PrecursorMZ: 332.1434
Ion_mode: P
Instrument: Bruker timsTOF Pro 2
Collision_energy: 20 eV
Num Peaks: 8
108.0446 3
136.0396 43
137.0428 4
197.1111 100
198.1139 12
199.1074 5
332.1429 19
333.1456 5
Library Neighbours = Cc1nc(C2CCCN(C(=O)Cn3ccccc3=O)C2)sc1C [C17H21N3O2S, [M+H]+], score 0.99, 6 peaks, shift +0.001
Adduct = [M+H]+
Candidate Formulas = C9H23ClFN7OS (+1.2 ppm), C14H22FN3O3S (-1.4 ppm), C11H20F3N3O5 (+1.9 ppm), C17H21N3O2S (+2.0 ppm), C13H27ClFNO3S (-6.9 ppm); 53 CHNOPSFCl formulas within 10 ppm
Formula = C17H21N3O2S
Groups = amide; pyridine; thiazole
Smiles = c1ccc(=O)n(CC(=O)N(C)CC2CCCc3sc(C)nc32)c1
